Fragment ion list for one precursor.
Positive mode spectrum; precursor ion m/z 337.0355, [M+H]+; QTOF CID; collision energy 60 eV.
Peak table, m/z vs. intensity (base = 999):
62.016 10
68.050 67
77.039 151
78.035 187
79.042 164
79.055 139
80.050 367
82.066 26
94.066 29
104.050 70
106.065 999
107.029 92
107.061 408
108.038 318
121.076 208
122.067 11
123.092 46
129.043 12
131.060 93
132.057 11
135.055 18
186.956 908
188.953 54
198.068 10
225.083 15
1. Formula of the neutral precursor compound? C15H14BrFN2O
2. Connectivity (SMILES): CC(NC(=O)Cc1ccc(F)cc1Br)c1cccnc1
3. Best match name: 2-(2-bromo-4-fluorophenyl)-N-[1-(pyridin-3-yl)ethyl]acetamide
